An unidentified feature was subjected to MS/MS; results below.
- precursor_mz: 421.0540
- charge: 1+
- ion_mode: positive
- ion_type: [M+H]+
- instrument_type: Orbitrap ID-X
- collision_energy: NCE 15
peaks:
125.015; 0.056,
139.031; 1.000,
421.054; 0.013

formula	C20H18Cl2N2O2S
smiles	c1(Cl)ccc(CN(Cc2ccc([N+](=O)[O-])s2)Cc2ccc(Cl)cc2C)cc1
